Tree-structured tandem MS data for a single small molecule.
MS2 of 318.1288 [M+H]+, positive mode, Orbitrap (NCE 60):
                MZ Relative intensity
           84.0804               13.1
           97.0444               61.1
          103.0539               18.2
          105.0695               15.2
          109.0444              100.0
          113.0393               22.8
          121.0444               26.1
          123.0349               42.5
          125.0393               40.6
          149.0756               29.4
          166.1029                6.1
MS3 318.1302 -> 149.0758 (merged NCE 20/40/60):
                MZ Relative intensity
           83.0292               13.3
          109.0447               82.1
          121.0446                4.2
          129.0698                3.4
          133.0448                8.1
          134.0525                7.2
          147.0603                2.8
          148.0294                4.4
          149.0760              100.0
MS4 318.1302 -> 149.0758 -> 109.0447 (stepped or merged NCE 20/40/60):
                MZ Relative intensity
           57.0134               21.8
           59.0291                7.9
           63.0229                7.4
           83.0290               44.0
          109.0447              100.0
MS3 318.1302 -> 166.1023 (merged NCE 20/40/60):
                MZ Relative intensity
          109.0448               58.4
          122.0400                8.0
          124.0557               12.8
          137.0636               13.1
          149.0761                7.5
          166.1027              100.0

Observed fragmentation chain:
C18H18F2NO2+ -(C8H8FNO2)-> C10H10F+ -(C3H4)-> C7H6F+
C18H18F2NO2+ -(C8H5FO2)-> C10H13FN+
formula	C18H17F2NO2
smiles	c1(F)ccc(C2(CNC(=O)COc3ccc(F)cc3)CC2)cc1
